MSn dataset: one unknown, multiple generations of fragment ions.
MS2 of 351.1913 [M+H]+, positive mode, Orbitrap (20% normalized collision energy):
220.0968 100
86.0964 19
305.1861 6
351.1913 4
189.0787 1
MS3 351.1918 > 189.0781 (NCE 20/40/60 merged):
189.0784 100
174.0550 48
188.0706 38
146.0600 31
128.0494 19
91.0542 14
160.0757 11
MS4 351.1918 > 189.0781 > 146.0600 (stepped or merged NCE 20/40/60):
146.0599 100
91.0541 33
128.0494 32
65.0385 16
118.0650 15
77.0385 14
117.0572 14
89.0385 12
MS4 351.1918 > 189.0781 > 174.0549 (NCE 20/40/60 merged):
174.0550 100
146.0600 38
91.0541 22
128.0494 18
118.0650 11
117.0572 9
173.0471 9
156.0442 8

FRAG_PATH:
C18H27N2O5+ -(C7H16NO3)-> C11H11NO2+ -(C2H3O)-> C9H8NO+
C18H27N2O5+ -(C7H16NO3)-> C11H11NO2+ -(CH3)-> C10H8NO2+
{"formula": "C18H26N2O5", "class": "Organic acids and derivatives / Carboxylic acids and derivatives", "smiles": "COc1cc2c(cc1OC)CN(C(=O)NC(CC(C)C)C(=O)O)CC2"}
